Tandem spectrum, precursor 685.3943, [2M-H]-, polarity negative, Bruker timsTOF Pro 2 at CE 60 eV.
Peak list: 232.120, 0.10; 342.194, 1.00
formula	C18H25N5O2
fragments	342.194 C18H24N5O2-, 232.120 C11H14N5O-
smiles	O=C(CC1CCCC1)N1CCN(Cc2cc(=O)n3nccc3[nH]2)CC1
name	5-{[4-(2-cyclopentylacetyl)piperazin-1-yl]methyl}-4H,7H-pyrazolo[1,5-a]pyrimidin-7-one
